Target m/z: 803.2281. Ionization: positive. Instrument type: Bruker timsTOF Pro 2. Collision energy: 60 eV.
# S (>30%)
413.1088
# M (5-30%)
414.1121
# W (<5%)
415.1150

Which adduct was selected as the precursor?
[2M+Na]+
Assigned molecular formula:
C20H17F3N2O3
